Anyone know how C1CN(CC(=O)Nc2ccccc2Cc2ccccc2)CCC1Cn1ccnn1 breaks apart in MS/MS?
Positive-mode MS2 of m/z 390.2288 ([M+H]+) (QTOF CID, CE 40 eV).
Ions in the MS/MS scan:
pic 82.0662 / 60; pic 91.0548 / 59; pic 98.0973 / 35; pic 110.0971 / 202; pic 138.0919 / 34; pic 179.1298 / 135; pic 196.1128 / 206; pic 321.1967 / 1000
CCS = 193.8
